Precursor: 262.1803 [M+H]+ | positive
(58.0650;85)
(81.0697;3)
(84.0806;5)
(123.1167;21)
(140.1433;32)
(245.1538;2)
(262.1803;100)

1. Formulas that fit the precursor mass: C16H23NO2 (+0.6 ppm), C9H23N7S (-2.1 ppm), C13H24FNO3 (-3.8 ppm), C11H24ClN5 (+3.8 ppm)
2. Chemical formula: C16H23NO2
3. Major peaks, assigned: 140.1433 C9H18N+; 123.1167 C9H15+; 58.0650 C3H8N+
4. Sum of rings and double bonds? 6
5. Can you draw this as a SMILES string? CC1(C)CC(OC(=O)c2ccccc2)CC(C)(C)N1
6. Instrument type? Orbitrap ID-X
7. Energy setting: 20% (normalized)
